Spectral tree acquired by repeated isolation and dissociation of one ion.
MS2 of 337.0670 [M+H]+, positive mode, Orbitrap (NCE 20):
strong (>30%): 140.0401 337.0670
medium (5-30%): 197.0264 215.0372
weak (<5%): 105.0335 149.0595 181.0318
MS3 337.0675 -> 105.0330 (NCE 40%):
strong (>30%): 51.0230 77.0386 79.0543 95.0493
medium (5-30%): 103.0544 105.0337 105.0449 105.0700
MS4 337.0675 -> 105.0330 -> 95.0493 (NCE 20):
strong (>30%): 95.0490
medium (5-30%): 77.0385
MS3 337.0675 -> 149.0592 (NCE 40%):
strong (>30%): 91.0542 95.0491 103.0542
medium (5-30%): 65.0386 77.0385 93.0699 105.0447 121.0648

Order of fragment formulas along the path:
C15H17N2O3S2+ -(C8H12N2O2S2)-> C7H5O+
- Formula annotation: C15H16N2O3S2
- SMILES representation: O1CCCc2cccc(S(=O)(=O)Nc3ccc(SC)cn3)c21
